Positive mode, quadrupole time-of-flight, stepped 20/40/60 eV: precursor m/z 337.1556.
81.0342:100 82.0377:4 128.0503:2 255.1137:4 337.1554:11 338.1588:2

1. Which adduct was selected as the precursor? [M+H]+
2. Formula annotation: C20H20N2O3
3. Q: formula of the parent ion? C20H21N2O3+
4. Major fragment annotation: 255.1137 C15H15N2O2+, 81.0342 C5H5O+
5. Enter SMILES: O=C(c1nccc2ccccc12)N(Cc1ccco1)CC1CCCO1
